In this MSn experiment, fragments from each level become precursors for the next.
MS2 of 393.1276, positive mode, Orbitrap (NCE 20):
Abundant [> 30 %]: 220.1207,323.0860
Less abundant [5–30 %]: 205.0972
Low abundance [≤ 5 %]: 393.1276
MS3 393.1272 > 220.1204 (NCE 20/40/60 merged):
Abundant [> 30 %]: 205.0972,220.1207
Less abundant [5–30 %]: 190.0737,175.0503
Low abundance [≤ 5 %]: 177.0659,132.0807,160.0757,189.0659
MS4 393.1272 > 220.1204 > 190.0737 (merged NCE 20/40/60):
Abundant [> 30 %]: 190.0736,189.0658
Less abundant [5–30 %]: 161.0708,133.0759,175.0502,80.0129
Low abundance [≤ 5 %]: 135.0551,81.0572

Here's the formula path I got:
C19H22FN2O4S+ -(C7H6FO2S)-> C12H16N2O2+ -(C2H6)-> C10H10N2O2+
{"adduct": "[M+H]+", "formula": "C19H21FN2O4S", "smiles": "Cc1cc(F)ccc1S(=O)(=O)Nc1ccc2c(c1)N(C)C(=O)C(C)(C)CO2"}
